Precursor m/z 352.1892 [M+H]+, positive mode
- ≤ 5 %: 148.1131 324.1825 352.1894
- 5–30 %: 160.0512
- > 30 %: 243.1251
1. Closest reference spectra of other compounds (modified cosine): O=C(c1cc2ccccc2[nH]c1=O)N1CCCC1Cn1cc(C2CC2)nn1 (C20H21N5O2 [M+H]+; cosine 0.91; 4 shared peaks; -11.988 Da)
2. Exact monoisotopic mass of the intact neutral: 351.1808
3. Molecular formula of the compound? C18H21N7O
4. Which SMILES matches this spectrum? Cc1ccn2ncc(C(=O)N3CCCC3Cn3cc(C4CC4)nn3)c2n1
5. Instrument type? Bruker timsTOF Pro 2
6. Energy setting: 20 eV
7. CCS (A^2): 180.6
